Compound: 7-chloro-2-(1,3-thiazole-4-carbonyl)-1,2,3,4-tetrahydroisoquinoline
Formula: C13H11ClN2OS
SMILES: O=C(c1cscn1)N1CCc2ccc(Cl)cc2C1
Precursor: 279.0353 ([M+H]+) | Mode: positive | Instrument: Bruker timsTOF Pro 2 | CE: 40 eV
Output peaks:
Dominant: 111.9863
Intermediate: 83.9914	116.0628
Minor: 115.0553	151.0318
